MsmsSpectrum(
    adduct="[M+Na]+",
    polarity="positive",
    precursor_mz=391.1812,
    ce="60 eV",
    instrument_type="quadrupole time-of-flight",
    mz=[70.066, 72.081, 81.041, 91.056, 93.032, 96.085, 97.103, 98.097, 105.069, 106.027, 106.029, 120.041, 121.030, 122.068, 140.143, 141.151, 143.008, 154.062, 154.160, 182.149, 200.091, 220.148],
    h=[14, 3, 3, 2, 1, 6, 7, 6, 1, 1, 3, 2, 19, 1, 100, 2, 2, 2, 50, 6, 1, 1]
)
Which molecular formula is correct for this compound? C19H26F2N2O3
Main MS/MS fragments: 154.160 C10H20N+; 140.143 C9H18N+; 70.066 C4H8N+
Structure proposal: CC(C)(C)C1CCN(C(=O)CNC(=O)c2ccccc2OC(F)F)CC1
